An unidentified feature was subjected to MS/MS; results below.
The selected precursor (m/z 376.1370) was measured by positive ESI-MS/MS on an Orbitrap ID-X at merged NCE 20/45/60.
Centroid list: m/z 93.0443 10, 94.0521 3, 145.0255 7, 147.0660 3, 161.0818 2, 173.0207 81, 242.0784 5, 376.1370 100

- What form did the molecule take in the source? [M+H]+
- What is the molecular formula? C18H16F3N5O
- Structure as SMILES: O=C(c1ccc(C(F)(F)F)cc1)N1CCN(c2nnc3ccccn23)CC1
- State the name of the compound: 1-{[1,2,4]TRIAZOLO[4,3-A]PYRIDIN-3-YL}-4-[4-(TRIFLUOROMETHYL)BENZOYL]PIPERAZINE
